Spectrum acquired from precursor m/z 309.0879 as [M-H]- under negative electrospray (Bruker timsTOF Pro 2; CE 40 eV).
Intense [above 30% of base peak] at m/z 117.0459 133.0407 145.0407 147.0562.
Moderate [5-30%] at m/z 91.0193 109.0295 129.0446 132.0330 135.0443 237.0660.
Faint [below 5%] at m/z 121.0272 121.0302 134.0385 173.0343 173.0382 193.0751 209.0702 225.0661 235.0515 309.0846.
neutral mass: 310.0954
precursor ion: C17H13N2O4-
fragments: 147.0562 C8H7N2O-, 145.0407 C8H5N2O-, 135.0443 C8H7O2-, 133.0407 C7H5N2O-, 132.0330 C7H4N2O-, 129.0446 C8H5N2-, 117.0459 C7H5N2-, 109.0295 C6H5O2-
formula: C17H14N2O4
groups: amide, lactam, benzene ring
smiles: O=C1CN(C(=O)c2cccc3c2OCCO3)c2ccccc2N1
